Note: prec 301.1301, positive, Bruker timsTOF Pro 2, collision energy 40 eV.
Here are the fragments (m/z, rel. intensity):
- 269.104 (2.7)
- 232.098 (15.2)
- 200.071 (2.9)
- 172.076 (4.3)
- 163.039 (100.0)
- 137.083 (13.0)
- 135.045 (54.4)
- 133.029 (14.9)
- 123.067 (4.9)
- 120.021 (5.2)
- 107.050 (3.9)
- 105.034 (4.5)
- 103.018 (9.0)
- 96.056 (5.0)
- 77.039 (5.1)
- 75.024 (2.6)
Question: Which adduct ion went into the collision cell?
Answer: [M+H]+
Question: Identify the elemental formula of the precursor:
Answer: C15H17N4O3+
Question: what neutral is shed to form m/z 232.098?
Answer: C2H3N3
Question: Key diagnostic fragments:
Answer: 105.034 = benzoyl; 77.039 = phenyl
Question: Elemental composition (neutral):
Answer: C15H16N4O3
Question: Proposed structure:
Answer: COC(=O)c1cccc(C(=O)N2CCn3cnnc3C2C)c1
